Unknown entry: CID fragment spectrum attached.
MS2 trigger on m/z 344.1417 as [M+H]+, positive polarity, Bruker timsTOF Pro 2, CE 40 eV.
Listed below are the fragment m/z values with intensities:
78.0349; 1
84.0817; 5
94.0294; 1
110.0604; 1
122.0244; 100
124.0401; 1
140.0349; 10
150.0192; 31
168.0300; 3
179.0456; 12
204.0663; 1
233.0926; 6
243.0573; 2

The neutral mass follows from [M+H]+ as 344.1417 - 1.0073 = 343.1344 Da.
Mass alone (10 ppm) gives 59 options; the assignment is C18H18FN3O3, error +3.5 ppm, RDBE 11.
Working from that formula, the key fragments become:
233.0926 C12H13N2O3+, loss of C6H6FN
179.0456 C8H7N2O3+, loss of C10H12FN
168.0300 C10H4N2O+, loss of C8H15FNO2
150.0192 C7H4NO3+, loss of C11H15FN2
84.0817 C5H10N+, loss of C13H9FN2O3; tetrahydropyridinium (piperidine type)
Identified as 6-{4-[(4-fluorophenyl)amino]piperidine-1-carbonyl}pyridine-3-carboxylic acid (C18H18FN3O3); SMILES: O=C(O)c1ccc(C(=O)N2CCC(Nc3ccc(F)cc3)CC2)nc1
